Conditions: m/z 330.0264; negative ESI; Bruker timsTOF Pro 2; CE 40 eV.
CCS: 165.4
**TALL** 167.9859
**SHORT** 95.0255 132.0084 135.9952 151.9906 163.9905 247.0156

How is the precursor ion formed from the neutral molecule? [M-H]-. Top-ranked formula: C13H9ClF3N3O2. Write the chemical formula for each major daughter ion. 167.9859 C7H3ClNO2-; 163.9905 C8H3ClNO-; 135.9952 C7H3ClN-. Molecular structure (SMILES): O=C(Nc1ccc(Cl)cc1OCC(F)(F)F)c1ccnnc1.
